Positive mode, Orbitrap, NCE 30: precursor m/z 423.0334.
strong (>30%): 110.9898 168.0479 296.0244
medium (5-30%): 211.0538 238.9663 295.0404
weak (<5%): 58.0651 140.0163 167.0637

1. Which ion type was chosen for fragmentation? [M+H]+
2. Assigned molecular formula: C19H16Cl2N2O3S
3. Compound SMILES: c1(C(=O)NCCCNC(=O)c2ccc(-c3ccc(Cl)c(Cl)c3)o2)cccs1
